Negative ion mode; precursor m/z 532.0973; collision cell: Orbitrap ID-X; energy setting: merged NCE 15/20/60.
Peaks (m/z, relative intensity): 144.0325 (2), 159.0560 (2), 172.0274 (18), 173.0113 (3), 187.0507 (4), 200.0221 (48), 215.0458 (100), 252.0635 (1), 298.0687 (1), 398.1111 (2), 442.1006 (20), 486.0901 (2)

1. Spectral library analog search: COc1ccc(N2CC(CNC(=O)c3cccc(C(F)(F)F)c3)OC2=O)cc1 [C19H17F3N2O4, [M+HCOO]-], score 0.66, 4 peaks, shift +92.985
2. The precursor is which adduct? [M+HCOO]-
3. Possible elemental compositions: C23H16F3N3O6 (0.0 ppm), C21H27ClNO6PS (+1.2 ppm), C18H19F2N5O7S (+3.6 ppm), C22H28ClFNO2PS2 (+4.0 ppm); 209 CHNOPSFCl formulas within 5 ppm
4. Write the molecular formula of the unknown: C23H16F3N3O6
5. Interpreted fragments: 442.1006 C22H15F3N3O4-
6. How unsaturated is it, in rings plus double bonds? 16
7. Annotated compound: Fulacimstat
8. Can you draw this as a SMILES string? Cn1c(=O)oc2cc(-n3cc(C(=O)O)c(=O)n(C4CCc5c4cccc5C(F)(F)F)c3=O)ccc21
